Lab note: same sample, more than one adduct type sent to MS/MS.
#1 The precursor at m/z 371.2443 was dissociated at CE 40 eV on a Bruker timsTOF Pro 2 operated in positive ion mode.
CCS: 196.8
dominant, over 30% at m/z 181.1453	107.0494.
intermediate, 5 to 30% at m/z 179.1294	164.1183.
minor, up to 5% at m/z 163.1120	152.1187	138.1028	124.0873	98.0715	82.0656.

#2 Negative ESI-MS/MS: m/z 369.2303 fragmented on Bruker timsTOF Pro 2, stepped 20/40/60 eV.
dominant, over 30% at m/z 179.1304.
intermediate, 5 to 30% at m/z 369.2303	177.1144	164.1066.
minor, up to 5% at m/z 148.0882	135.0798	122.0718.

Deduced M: 370.2370 from 371.2443 as [M+H]+; 370.2376 from 369.2303 as [M-H]-.
Determine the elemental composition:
C21H30N4O2
Peak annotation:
from the [M-H]- precursor, 179.1304 C9H15N4-, 177.1144 C9H13N4-, 164.1066 C10H14NO-
Give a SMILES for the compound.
CCc1nc(C2CCN(C(=O)Cc3ccc(OCC(C)C)cc3)CC2)n[nH]1
